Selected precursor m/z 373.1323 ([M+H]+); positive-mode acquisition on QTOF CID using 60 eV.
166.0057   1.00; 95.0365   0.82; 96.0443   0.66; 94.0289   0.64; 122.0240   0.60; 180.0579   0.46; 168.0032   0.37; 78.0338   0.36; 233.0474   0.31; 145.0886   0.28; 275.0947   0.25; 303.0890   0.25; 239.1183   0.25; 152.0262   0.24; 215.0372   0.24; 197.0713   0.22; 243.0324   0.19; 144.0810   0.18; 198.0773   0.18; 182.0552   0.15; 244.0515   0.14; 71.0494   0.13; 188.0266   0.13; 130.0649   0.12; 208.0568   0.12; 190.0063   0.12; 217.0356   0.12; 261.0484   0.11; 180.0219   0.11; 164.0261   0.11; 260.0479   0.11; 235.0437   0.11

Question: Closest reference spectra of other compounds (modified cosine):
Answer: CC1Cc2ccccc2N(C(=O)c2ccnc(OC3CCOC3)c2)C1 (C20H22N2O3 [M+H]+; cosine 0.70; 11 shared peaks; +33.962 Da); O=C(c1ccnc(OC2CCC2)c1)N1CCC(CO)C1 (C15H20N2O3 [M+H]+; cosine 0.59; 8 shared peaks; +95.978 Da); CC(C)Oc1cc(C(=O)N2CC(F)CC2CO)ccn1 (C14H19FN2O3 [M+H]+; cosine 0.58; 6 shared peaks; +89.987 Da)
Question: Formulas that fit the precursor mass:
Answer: C13H27Cl2N4O2P (+0.4 ppm), C20H21ClN2O3 (+2.6 ppm), C11H14F2N10O3 (+8.6 ppm); 113 CHNOPSFCl formulas within 10 ppm
Question: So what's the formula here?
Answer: C20H21ClN2O3
Question: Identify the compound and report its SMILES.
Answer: O=C(c1ccnc(OC2CCOC2)c1)N1CCCCc2c(Cl)cccc21
